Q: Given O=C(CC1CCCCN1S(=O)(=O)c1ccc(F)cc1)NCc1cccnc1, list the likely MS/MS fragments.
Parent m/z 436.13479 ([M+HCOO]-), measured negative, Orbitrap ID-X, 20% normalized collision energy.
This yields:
44.99755 : 1.00; 158.99081 : 0.27; 174.00176 : 0.02; 390.12692 : 0.78
